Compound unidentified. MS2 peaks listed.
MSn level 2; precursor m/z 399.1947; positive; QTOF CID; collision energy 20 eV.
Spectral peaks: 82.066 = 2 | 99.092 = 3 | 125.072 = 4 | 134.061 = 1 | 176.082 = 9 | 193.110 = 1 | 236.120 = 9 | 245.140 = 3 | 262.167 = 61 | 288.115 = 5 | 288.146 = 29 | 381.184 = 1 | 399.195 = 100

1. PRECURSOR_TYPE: [M+H]+
2. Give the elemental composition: C20H23FN6O2
3. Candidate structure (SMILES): Cc1c(-c2cc(CN3CCC(NC(=O)Nc4ccc(F)cc4)C3)on2)cnn1C
